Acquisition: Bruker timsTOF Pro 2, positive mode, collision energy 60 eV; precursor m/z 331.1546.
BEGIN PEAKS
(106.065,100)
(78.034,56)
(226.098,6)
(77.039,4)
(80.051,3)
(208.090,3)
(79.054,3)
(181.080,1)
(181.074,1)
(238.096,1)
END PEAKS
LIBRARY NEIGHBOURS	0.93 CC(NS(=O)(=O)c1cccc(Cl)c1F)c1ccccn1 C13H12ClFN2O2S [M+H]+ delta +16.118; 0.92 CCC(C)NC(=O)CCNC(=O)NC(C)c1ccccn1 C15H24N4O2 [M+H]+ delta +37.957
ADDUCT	[M+H-H2O]+
FORMULA	C20H20N4O2
FRAGMENTS	226.098 C13H12N3O+; 106.065 C7H8N+; 80.051 C5H6N+; 78.034 C5H4N+; 77.039 C6H5+
DIAGNOSTIC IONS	77.039 = phenyl
SMILES	c1(=O)[nH]c(C)ccc1C(=O)Nc1ccccc1NCCc1ccccn1
